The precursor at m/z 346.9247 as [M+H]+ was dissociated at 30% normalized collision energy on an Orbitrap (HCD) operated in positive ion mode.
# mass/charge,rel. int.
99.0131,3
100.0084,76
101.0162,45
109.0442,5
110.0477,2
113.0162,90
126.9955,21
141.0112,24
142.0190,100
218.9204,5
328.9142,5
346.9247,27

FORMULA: C11H8BrClN2O2S
SMILES: c1(Cl)ccc(OCC(=O)Nc2nccs2)c(Br)c1
